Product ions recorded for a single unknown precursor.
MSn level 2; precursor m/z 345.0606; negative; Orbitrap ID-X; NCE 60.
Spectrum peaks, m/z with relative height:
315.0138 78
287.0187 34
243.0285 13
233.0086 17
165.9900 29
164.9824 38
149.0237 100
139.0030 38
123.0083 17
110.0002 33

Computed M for [M-H]-: 345.0606 + 1.0073 = 346.0679
The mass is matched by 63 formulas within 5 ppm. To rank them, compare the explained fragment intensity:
C11H15N4O7P +0.1 ppm, 100%
C15H16F2O5S -2.2 ppm, 100%
C17H14O8 -2.9 ppm, 100%
Rather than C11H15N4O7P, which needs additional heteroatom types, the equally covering C17H14O8 is selected (-2.9 ppm, RDBE 11).
Breaking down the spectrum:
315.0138 C15H7O8-, loss of C2H6
287.0187 C14H7O7-, loss of C3H6O
149.0237 C8H5O3-, loss of C9H8O5
123.0083 C6H3O3-, loss of C11H10O5
Annotated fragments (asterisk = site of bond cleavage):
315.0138 *Oc1c(O)ccc(O)c1-c1cc(=O)c2c(O)cc(O)c(O*)c2o1
123.0083 *Oc1c(O)ccc(O)c1*
Natural-product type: Shikimates and Phenylpropanoids > Flavonoids
Verdict: Ganhuangenin, formula C17H14O8, SMILES COc1c(O)ccc(O)c1-c1cc(=O)c2c(O)cc(O)c(OC)c2o1.
